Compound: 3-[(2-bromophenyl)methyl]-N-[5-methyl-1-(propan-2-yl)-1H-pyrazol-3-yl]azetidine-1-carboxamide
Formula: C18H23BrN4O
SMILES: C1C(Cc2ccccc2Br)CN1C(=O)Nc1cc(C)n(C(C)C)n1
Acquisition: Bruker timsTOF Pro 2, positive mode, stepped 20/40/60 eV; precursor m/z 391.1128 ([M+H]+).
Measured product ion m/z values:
96.0565(3) "C4H6N3+"
124.0511(60) "C5H6N3O+"
129.0706(4) "C10H9+"
130.0785(9) "C10H10+"
166.0982(42) "C8H12N3O+"
168.9654(12) "C7H6Br+"
195.1252(6) "C9H15N4O+"
226.0235(9) "C10H13BrN+"
391.1130(100) "C18H24BrN4O+"
CCS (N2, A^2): 191.4
